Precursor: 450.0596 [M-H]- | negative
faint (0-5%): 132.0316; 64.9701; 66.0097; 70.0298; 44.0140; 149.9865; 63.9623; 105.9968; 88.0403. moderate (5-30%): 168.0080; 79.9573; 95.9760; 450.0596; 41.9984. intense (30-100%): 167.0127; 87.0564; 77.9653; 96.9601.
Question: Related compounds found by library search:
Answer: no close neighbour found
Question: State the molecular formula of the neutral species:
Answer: C13H18ClN7O7S
Question: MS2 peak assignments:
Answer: 168.0080 C5H3ClN5-; 167.0127 C6H4ClN4-; 96.9601 HO4S-; 87.0564 C3H7N2O-; 77.9653 NO2S-
Question: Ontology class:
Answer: Nucleosides, nucleotides, and analogues > Purine nucleosides
Question: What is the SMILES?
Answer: C1(O)C(O)C(COS(=O)(=O)NC(=O)C(C)N)OC1n1cnc2c(N)nc(Cl)nc21
Question: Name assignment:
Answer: Ascamycin
Question: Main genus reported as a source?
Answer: Streptomyces
Question: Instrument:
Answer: Orbitrap ID-X, MSn scans merged into one pseudo-MS2
Question: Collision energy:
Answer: merged NCE 20/40/45/60
